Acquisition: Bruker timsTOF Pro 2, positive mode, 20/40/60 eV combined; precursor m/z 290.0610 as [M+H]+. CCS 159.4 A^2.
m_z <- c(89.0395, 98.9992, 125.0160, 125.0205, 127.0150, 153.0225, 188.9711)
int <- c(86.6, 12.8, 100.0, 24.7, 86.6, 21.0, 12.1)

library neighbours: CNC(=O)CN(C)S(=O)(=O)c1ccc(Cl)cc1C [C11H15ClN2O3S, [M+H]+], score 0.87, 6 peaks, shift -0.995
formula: C12H16ClNO3S
diagnostic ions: 125.0160 = chlorobenzyl
rdbe: 5
smiles: Cc1ccc(Cl)c(S(=O)(=O)NC2CC(CO)C2)c1
name: 2-chloro-N-[3-(hydroxymethyl)cyclobutyl]-5-methylbenzene-1-sulfonamide
